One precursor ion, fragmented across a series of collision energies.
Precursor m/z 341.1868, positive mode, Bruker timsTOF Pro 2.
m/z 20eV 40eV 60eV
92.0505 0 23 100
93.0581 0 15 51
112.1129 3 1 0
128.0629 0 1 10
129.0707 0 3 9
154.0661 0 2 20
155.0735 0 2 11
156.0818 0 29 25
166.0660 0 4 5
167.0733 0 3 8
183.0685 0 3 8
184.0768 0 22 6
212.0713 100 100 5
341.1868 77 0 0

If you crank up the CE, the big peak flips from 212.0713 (C13H10NO2+) to 92.0505 (C6H6N+).
Question: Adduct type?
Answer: [M+H]+
Question: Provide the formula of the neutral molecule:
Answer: C20H24N2O3
Question: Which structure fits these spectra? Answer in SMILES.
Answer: CC1CC(CO)CCN1C(=O)c1cccc(OCc2cccnc2)c1
